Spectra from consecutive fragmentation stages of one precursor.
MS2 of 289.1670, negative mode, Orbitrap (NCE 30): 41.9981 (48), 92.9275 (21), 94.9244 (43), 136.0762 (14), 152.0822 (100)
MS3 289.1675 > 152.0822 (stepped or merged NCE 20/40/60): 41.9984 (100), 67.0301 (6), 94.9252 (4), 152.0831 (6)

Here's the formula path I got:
C15H21N4O2- -(C8H11NO)-> C7H10N3O-
Question: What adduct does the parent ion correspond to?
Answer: [M-H]-
Question: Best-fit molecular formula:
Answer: C15H22N4O2
Question: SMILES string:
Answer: Cc1noc(C)c1C(C)(C)NC(=O)c1cnn(C(C)C)c1
